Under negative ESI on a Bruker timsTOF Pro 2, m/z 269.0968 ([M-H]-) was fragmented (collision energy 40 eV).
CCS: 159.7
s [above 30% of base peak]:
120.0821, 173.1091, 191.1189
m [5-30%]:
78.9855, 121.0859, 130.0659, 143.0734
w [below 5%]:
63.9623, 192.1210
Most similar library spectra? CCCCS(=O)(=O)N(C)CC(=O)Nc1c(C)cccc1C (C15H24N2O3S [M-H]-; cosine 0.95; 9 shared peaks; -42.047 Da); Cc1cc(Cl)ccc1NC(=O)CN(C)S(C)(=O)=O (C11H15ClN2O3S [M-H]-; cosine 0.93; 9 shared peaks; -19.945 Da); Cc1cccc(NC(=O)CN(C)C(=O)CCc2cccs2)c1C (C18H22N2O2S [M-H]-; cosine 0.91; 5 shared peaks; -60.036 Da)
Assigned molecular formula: C12H18N2O3S
Identify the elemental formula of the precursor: C12H17N2O3S-
Which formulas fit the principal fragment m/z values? 191.1189 C11H15N2O-, 173.1091 C11H13N2-, 130.0659 C9H8N-, 120.0821 C8H10N-, 78.9855 CH3O2S-
Moieties: amide; sulfonamide; benzene ring
Any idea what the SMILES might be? Cc1cccc(C)c1NC(=O)CN(C)S(C)(=O)=O
